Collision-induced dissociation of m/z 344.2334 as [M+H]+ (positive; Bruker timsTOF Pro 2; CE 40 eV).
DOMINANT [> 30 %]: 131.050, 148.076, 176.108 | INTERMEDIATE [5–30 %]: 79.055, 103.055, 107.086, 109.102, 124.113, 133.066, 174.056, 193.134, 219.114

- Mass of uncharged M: 343.2260
- PRECURSOR_FORMULA: C20H30N3O2+
- Give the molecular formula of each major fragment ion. 176.108 C11H14NO+; 148.076 C9H10NO+; 131.050 C9H7O+
- What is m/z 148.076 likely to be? C9H10NO+
- From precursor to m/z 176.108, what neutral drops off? C9H16N2O
- So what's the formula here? C20H29N3O2
- RDB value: 8
- Annotated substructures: amide; urea; benzene ring
- Top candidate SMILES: CN(C)C(=O)c1cccc(CCNC(=O)NCC2CC3CCC2C3)c1
